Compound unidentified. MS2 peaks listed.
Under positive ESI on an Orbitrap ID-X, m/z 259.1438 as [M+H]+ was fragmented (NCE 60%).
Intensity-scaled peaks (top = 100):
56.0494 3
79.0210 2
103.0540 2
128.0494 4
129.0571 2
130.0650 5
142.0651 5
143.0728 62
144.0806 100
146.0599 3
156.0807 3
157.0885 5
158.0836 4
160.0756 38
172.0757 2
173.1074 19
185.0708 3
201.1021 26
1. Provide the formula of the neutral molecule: C15H18N2O2
2. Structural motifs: amide, alcohol, benzene ring, pyridine
3. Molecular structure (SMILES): Cc1cc(C(=O)N(C)C(C)CO)c2ccccc2n1
